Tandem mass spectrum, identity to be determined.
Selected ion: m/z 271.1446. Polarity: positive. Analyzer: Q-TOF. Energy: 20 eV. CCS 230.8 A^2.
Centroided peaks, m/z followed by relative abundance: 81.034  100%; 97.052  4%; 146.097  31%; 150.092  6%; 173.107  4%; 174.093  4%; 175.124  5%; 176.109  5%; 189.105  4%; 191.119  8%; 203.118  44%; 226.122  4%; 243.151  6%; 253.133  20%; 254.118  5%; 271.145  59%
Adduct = [M+H]+
Formula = C16H18N2O2
Groups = lactam, secondary amine, benzene ring, furan
Smiles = O=C1C(NCc2ccco2)CCCN1c1ccccc1
Name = 3-{[(furan-2-yl)methyl]amino}-1-phenylpiperidin-2-one
